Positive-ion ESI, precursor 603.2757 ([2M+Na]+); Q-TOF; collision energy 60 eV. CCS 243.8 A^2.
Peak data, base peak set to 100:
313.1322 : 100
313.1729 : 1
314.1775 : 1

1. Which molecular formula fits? C16H19FN2O2
2. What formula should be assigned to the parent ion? C32H38F2N4NaO4+
